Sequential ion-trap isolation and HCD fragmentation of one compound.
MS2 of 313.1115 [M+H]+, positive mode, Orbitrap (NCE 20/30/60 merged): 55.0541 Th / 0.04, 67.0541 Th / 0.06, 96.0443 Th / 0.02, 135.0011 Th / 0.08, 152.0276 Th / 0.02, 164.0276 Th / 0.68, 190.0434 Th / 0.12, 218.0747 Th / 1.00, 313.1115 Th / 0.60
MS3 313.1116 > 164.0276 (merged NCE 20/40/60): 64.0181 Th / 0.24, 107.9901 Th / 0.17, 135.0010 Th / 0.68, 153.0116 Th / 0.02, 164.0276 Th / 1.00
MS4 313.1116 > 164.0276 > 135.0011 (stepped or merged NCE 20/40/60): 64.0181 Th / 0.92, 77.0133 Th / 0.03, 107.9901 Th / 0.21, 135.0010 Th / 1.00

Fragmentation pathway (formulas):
C16H17N4OS+ -(C9H11NO)-> C7H6N3S+ -(CH3N)-> C6H3N2S+
{"formula": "C16H16N4OS", "smiles": "c1ccc(OCC2CCN(c3ncnc4sccc34)C2)nc1"}
